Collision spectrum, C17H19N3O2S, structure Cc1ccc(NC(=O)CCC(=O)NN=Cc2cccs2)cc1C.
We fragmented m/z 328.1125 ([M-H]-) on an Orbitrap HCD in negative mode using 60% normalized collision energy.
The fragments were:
strong (>30%): 96.003 97.011 120.081 [C8H10N-] 125.017 [C5H5N2S-] 174.092 [C11H12NO-]
medium (5-30%): 98.024 [C4H4NO2-]
